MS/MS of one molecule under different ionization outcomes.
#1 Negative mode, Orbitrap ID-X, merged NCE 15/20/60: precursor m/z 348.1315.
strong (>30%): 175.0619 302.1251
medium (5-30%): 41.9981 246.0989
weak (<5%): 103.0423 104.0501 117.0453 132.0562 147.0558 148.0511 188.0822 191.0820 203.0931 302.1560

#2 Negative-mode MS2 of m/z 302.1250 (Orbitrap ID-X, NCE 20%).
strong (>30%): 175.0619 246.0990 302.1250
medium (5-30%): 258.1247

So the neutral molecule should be 303.1333 from 348.1315 as [M+HCOO]-, 303.1323 from 302.1250 as [M-H]-.
1. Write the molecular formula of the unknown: C14H17N5O3
2. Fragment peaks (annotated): from the [M-H]- precursor, 246.0990 C11H12N5O2-, 175.0619 C8H7N4O-
3. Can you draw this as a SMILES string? CCC(=O)NC(C)C(=O)Nc1cccc(-c2n[nH]c(=O)[nH]2)c1
